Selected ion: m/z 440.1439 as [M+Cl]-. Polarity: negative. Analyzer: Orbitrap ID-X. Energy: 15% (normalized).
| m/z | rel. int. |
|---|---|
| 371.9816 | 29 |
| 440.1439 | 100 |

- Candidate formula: C22H25F2NO4
